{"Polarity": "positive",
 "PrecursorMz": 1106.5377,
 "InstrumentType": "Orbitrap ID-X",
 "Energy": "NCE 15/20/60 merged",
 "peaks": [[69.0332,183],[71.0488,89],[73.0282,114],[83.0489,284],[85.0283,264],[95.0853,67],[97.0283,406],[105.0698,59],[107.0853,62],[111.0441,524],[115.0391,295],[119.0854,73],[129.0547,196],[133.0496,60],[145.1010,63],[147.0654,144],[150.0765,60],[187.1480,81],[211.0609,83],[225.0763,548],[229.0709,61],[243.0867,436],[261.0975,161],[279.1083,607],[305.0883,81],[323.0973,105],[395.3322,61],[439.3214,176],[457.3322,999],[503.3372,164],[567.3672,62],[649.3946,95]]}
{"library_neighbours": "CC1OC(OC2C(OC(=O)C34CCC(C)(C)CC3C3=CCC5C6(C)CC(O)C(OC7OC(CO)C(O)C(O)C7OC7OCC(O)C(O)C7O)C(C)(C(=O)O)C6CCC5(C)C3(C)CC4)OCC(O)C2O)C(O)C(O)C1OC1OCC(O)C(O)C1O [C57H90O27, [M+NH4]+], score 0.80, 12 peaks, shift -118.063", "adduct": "[M+NH4]+", "formula": "C52H80O24", "fragments": "279.1083 C11H19O8+; 243.0867 C11H15O6+; 115.0391 C5H7O3+; 97.0283 C5H5O2+; 85.0283 C4H5O2+", "class": "Terpene glycosides", "np_class": "Terpenoids > Triterpenoids > Oleanane triterpenoids", "name": "3-GluA-28-Xyl(1-4)Rha(1-2)Ara Medicagenic acid (NMR)", "smiles": "CC1OC(OC2C(OC(=O)C34CCC(C)(C)CC3C3=CCC5C6(C)CC(O)C(OC7OC(C(=O)O)C(O)C(O)C7O)C(C)(C(=O)O)C6CCC5(C)C3(C)CC4)OCC(O)C2O)C(O)C(O)C1OC1OCC(O)C(O)C1O", "main_family": "Fabaceae"}
